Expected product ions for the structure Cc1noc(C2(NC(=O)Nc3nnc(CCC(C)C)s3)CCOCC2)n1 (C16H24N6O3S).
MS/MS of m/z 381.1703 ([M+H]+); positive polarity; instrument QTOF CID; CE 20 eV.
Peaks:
DOMINANT [> 30 %]: 198.0702 [C8H12N3OS+] | INTERMEDIATE [5–30 %]: 100.0763 [C5H10NO+], 184.1083 [C8H14N3O2+], 381.1708 [C16H25N6O3S+] | MINOR [≤ 5 %]: 172.0907 [C7H14N3S+]
CCS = 197.6
